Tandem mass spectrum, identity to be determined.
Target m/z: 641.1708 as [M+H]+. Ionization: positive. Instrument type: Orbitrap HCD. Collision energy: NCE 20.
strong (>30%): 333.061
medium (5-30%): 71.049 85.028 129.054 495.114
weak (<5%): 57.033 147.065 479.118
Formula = C28H32O17
Smiles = COc1cc(O)c2c(=O)c(OC3OC(C)C(O)C(O)C3O)c(-c3ccc(O)c(O)c3)oc2c1OC1OC(CO)C(O)C(O)C1O
